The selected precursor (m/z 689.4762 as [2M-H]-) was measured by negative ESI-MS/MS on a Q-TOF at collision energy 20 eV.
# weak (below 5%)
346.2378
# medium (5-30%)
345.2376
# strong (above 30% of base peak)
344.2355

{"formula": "C20H31N3O2"}
